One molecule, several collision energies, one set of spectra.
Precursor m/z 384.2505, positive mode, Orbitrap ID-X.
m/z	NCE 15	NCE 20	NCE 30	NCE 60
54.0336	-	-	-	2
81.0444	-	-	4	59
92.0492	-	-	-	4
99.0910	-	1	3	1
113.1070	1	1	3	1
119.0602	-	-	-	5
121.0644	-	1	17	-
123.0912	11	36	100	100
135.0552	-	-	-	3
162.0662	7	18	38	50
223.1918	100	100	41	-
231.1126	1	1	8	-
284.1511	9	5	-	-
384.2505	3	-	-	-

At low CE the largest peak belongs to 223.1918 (C12H23N4+); by high CE, 123.0912 (C7H11N2+) is largest.
Adduct: [M+H]+
Fragments: 223.1918 C12H23N4+, 162.0662 C8H8N3O+, 123.0912 C7H11N2+, 81.0444 C4H5N2+
Formula: C20H29N7O
Smiles: CCCn1cc(CN2CCCN(C(=O)Nc3ccc(C4CC4)nn3)CC2)cn1
